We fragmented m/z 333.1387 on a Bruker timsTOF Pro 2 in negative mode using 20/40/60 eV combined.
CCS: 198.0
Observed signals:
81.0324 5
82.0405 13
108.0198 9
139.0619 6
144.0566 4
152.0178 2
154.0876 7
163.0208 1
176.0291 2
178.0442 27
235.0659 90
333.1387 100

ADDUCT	[M-H]-
NEUTRAL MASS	334.1463
PRECURSOR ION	C16H21N4O2S-
FORMULA	C16H22N4O2S
SMILES	CC(C)(C)CC(=O)NCC(=O)Nc1ccnn1Cc1ccsc1
